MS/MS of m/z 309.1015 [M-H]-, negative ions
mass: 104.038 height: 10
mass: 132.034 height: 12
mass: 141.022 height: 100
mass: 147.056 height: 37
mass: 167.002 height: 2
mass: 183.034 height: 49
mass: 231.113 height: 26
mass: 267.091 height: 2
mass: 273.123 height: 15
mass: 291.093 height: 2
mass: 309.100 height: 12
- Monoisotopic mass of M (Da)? 310.1084
- Write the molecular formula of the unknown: C15H19ClN2O3
- Main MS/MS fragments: 183.034 C8H8ClN2O-; 147.056 C8H7N2O-; 141.022 C6H6ClN2-
- Functional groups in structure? amide, alcohol, benzene ring, aryl chloride
- Structure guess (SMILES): CC(=O)Nc1cc(NC(=O)C2CCC(O)CC2)ccc1Cl
- Record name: N-(4-chloro-3-acetamidophenyl)-4-hydroxycyclohexane-1-carboxamide
- Which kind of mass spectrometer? Bruker timsTOF Pro 2
- Collision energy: 40 eV
- CCS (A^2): 177.4
